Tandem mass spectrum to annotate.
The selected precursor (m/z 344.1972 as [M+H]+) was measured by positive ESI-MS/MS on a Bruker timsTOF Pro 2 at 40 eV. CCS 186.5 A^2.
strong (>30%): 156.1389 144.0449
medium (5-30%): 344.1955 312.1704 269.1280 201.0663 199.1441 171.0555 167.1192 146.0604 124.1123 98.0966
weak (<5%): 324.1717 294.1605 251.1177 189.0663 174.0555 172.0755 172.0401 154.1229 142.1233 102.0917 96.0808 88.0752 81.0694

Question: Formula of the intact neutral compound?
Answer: C19H25N3O3
Question: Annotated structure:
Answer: COCCN1CCC(CNC(=O)c2cc(=O)c3ccccc3[nH]2)CC1
